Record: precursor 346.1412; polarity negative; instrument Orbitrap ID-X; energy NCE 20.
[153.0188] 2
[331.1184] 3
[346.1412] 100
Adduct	[M-H]-
Formula	C17H21N3O5
Neutral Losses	CH3 (a methyl radical) to 331.1184
Smiles	n1c(CNC(=O)c2cc(OC)c(OC)c(OC)c2)[nH]c(C)c(C)c1=O
